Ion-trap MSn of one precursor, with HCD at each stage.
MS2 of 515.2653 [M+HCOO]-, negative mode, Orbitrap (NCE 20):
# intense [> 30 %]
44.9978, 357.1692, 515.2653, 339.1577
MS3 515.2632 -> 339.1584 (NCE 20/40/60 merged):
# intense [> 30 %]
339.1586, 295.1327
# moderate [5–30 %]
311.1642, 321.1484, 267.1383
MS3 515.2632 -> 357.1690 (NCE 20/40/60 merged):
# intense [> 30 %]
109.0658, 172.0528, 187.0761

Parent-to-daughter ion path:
C29H39O8- -(C8H16O4)-> C21H23O4-
C29H39O8- -(C8H14O3)-> C21H25O5-
Formula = C28H38O6
Class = Steroids and steroid derivatives / Hydroxysteroids
Smiles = CC12C=CC(=O)C=C1CCC1C2C(O)CC2(C)C1CC1OC(C3CCCCC3)OC12C(=O)CO
Name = Desisobutyrylciclesonide
